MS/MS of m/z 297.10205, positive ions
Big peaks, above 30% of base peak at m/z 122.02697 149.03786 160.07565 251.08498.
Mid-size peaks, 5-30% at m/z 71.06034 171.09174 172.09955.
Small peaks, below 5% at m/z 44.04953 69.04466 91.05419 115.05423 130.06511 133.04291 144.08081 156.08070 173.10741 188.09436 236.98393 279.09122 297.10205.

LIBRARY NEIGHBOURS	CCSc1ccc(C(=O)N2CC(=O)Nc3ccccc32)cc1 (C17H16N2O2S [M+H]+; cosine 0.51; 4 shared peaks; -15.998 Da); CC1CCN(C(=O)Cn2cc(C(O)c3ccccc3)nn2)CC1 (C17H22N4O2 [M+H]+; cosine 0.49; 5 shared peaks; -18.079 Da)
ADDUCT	[M+H]+
FORMULA	C12H16N4O3S
FRAGMENTS	279.09122 C12H15N4O2S+, 171.09174 C11H11N2+, 122.02697 C3H8NO2S+, 91.05419 C7H7+, 44.04953 C2H6N+
NEUTRAL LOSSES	H2O (water) to 279.09122
DIAGNOSTIC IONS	91.05419 = benzyl/tropylium
RDBE	7
SMILES	CS(=O)(=O)NCCn1cc(C(O)c2ccccc2)nn1
INSTRUMENT	Orbitrap ID-X
COLLISION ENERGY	NCE 15
